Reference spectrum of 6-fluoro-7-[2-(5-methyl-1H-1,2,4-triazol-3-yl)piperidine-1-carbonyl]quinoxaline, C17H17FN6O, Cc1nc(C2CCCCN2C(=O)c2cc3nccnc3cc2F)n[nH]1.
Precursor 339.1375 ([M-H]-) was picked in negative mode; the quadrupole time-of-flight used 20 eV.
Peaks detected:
263.0830 Th, 0.11 <C14H9N5O->
291.1352 Th, 0.37 <C16H15N6->
292.1191 Th, 0.10 <C16H14N5O->
319.1303 Th, 1.00 <C17H15N6O->
Ion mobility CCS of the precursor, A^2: 267.5
